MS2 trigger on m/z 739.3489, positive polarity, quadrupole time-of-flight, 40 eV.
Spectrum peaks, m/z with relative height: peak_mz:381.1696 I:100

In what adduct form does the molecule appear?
[2M+Na]+
Determine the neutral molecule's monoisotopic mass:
358.1794
Elemental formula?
C22H22N4O
